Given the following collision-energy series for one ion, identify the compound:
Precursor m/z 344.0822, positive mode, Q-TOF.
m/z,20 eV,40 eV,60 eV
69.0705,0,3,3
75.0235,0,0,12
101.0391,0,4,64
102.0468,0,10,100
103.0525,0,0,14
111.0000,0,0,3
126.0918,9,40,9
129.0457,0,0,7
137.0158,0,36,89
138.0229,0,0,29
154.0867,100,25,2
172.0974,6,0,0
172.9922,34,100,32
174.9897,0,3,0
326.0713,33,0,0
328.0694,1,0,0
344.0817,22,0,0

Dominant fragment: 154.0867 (C8H12NO2+) at low energy, 102.0468 (C8H6+) at high energy.
Adduct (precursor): [M+H]+
Elemental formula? C16H19Cl2NO3
Report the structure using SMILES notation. CC(c1ccc(Cl)c(Cl)c1)N(C)C(=O)C1CCC(C(=O)O)C1
Compound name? rac-(1R,3S)-3-{[1-(3,4-dichlorophenyl)ethyl](methyl)carbamoyl}cyclopentane-1-carboxylic acid
